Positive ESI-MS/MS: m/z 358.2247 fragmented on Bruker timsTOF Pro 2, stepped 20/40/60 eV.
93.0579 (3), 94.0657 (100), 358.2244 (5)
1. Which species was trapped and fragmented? [M+H]+
2. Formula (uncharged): C19H27N5O2
3. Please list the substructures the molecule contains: tertiary amine; piperidine; morpholine
4. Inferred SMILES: Cn1cccc1CN1CCCC(n2ncc(N3CCOCC3)cc2=O)C1
